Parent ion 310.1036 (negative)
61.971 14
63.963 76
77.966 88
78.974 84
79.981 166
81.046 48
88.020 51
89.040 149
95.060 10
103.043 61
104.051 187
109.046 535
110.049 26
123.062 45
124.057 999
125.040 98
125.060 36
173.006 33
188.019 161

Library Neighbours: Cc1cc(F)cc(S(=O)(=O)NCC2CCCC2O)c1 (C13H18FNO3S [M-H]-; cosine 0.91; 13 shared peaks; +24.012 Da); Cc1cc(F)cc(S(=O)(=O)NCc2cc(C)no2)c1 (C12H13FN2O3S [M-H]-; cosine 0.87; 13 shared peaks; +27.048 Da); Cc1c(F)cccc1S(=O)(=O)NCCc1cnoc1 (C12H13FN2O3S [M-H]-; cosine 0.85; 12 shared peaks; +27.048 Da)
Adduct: [M-H]-
Candidate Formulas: C16H22ClNOS (-0.6 ppm), C14H18FN3O2S (+1.6 ppm), C11H16F3N3O4 (+5.1 ppm), C17H17N3OS (+5.3 ppm), C12H22ClNO6 (-8.6 ppm); 37 CHNOPSFCl formulas within 10 ppm
Formula: C14H18FN3O2S
Precursor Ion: C14H17FN3O2S-
Fragments: 188.019 C7H7FNO2S-; 109.046 C7H6F-; 104.051 C7H6N-; 89.040 C7H5-; 79.981 H2NO2S-; 78.974 HNO2S-; 77.966 NO2S-; 63.963 O2S-
Smiles: Fc1cc(C)cc(S(=O)(=O)NC(C)(C)c2cnn(C)c2)c1
Instrument: Bruker timsTOF Pro 2
Collision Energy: 60 eV
Ccs: 170.1
